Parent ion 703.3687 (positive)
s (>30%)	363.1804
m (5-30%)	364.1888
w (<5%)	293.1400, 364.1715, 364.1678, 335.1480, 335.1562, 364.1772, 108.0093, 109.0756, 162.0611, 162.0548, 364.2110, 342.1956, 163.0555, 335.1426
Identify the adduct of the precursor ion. [2M+Na]+
Neutral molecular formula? C19H24N4O2
Fragment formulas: 335.1480 C17H20N4NaO2+, 293.1400 C17H17N4O+
What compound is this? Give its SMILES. Cn1c(CNC(=O)C2(c3ccccc3)CCCO2)nnc1C1CCC1
Instrument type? Bruker timsTOF Pro 2
CE: 60 eV
Collision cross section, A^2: 262.6
